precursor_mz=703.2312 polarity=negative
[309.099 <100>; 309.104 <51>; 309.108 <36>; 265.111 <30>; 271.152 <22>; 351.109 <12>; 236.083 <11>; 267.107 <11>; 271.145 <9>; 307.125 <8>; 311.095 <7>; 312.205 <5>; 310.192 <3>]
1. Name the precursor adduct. [2M-H]-
2. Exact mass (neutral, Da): 352.1190
3. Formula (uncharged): C17H21ClN2O4
4. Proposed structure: CC(=O)N(CC(=O)O)C1CCCN(C(=O)c2cccc(Cl)c2)CC1
5. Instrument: Bruker timsTOF Pro 2
6. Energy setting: 60 eV
7. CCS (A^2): 254.0
